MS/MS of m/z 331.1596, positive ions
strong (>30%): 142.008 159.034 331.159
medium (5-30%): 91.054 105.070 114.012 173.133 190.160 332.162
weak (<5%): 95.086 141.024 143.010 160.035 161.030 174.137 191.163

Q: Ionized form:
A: [M+H]+
Q: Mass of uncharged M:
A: 330.1514
Q: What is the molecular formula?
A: C17H22N4OS
Q: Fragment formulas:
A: 190.160 C13H20N+, 159.034 C4H7N4OS+, 142.008 C4H4N3OS+
Q: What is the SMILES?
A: O=C(CSc1nnc[nH]1)NC1CCCCC1Cc1ccccc1
Q: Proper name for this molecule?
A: N-(2-benzylcyclohexyl)-2-(4H-1,2,4-triazol-3-ylsulfanyl)acetamide
Q: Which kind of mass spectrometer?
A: Bruker timsTOF Pro 2
Q: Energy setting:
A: 20 eV
Q: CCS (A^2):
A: 179.0
